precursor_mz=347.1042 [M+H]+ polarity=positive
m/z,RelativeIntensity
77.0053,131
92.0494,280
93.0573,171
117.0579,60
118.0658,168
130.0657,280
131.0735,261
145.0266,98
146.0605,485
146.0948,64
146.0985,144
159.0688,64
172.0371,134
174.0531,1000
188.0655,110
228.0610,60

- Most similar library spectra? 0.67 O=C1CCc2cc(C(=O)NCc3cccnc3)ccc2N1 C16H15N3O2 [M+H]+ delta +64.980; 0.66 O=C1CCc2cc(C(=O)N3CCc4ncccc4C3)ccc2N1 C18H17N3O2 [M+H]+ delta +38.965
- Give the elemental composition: C15H17F3N2O2S
- Precursor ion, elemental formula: C15H18F3N2O2S+
- What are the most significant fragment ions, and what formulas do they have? 146.0605 C9H8NO+; 130.0657 C9H8N+; 92.0494 C6H6N+
- Structure, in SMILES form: O=C1C(N2CCS(=O)CC2)CCN1c1ccc(C(F)(F)F)cc1
- Give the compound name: 4-{2-oxo-1-[4-(trifluoromethyl)phenyl]pyrrolidin-3-yl}-1lambda4-thiomorpholin-1-one
- Which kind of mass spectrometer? Bruker timsTOF Pro 2
- Which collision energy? 60 eV
- Collision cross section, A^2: 177.9
